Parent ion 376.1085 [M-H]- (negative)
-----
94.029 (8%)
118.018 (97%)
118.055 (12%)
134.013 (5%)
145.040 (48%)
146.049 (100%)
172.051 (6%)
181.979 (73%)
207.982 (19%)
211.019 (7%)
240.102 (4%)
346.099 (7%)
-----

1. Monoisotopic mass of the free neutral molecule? 377.1158
2. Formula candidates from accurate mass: C16H19N5O4S (0.0 ppm), C9H13F6N9O (+2.8 ppm), C17H20FN5S2 (+3.6 ppm), C14H16FN9OS (-6.6 ppm), C17H17F2N5OS (+9.5 ppm); 118 CHNOPSFCl formulas within 10 ppm
3. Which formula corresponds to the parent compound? C16H19N5O4S
4. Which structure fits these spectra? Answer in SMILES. CCc1noc2ncc(S(=O)(=O)NC3CCOC3c3cnn(C)c3)cc12
5. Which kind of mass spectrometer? Bruker timsTOF Pro 2
6. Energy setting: 40 eV
7. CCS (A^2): 186.3
